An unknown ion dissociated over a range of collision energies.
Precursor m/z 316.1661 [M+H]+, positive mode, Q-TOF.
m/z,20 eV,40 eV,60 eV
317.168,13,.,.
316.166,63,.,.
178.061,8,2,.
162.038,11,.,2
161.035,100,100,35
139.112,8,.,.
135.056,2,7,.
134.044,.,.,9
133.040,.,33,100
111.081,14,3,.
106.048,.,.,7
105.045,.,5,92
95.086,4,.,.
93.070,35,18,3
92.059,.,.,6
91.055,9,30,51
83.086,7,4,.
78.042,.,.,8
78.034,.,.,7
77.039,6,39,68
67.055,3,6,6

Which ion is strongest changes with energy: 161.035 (C8H5N2O2+) at the low end, 133.040 (C7H5N2O+) at the high end.
{"formula": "C17H21N3O3", "smiles": "CCOC1CC(NC(=O)c2ccc3[nH]c(=O)[nH]c3c2)C12CCC2", "name": "N-{3-ethoxyspiro[3.3]heptan-1-yl}-2-oxo-2,3-dihydro-1H-1,3-benzodiazole-5-carboxamide"}
